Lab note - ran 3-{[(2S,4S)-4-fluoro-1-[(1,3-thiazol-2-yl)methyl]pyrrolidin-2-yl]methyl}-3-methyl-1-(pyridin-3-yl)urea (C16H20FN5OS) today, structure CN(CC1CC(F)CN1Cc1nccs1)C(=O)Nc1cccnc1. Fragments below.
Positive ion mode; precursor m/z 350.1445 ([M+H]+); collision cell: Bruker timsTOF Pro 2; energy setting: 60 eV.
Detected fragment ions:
mz,intensity,formula
78.034,5,C5H4N+
80.050,3,C5H6N+
82.066,6,C5H8N+
86.006,6,C3H4NS+
93.045,2,C5H5N2+
94.029,3,C5H4NO+
94.065,5,C6H8N+
98.006,39,C4H4NS+
102.071,18,C5H9FN+
112.022,10,C5H6NS+
114.071,11,C6H9FN+
116.087,5,C6H11FN+
121.040,100,C6H5N2O+
199.070,3,C9H12FN2S+
Collision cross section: 176.0
